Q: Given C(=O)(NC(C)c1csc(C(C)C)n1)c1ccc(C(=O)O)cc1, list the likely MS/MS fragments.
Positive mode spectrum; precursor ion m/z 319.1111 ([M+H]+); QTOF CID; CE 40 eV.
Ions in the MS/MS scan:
85.0109 8
112.0223 4 C5H6NS+
138.0381 8 C7H8NS+
139.0459 36 C7H9NS+
141.0424 2
149.0249 2 C8H5O3+
154.0695 100 C8H12NS+
156.0659 5
